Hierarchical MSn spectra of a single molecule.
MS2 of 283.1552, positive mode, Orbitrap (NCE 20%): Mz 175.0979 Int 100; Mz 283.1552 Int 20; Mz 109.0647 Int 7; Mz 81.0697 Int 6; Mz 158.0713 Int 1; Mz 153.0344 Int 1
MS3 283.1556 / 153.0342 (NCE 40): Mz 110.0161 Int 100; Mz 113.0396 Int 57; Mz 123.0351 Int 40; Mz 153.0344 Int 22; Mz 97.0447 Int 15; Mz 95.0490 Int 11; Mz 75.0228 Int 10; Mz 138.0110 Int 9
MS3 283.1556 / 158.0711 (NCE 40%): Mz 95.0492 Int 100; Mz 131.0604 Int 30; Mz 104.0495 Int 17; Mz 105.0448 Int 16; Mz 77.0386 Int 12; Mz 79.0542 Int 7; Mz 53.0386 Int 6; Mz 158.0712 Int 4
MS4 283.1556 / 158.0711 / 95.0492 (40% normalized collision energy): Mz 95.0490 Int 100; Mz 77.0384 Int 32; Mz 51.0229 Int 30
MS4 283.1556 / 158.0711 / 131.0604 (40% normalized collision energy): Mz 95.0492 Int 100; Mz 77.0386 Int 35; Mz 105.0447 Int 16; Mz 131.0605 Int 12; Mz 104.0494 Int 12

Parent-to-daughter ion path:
C16H19N4O+, minus C7H11NO gives C9H8N3+, minus CHN gives C8H7N2+
Name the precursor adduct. [M+H]+
Neutral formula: C16H18N4O
Propose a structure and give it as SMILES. O=C(NCc1nncn1-c1ccccc1)C1CC12CCC2
